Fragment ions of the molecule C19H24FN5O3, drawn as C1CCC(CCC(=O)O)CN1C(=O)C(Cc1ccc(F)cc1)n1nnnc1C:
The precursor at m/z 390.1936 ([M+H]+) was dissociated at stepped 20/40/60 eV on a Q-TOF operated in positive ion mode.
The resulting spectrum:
96.0810:462 138.0919:175 140.1074:999 156.1023:360 177.0827:162 253.1428:212 278.1559:134 334.1931:235
Ion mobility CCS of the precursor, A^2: 190.3
